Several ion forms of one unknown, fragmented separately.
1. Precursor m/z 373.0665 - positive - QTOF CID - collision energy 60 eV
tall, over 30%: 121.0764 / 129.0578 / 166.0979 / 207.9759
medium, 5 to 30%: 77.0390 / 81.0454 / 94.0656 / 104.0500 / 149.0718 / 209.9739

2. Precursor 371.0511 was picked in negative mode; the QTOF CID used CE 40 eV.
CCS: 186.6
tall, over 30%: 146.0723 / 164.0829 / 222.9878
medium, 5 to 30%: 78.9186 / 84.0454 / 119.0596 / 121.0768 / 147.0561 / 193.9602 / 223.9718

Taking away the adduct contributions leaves 372.0592 from 373.0665 as [M+H]+; 372.0584 from 371.0511 as [M-H]-.
Anyone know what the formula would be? C17H17BrN4O
MS2 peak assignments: from the [M+H]+ precursor, 207.9759 C9H7BrN+; 166.0979 C8H12N3O+; 129.0578 C9H7N+; 121.0764 C7H9N2+; 94.0656 C6H8N+
What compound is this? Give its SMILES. O=C(NCc1cc2cc(Br)ccc2[nH]1)C1CCn2cncc2C1
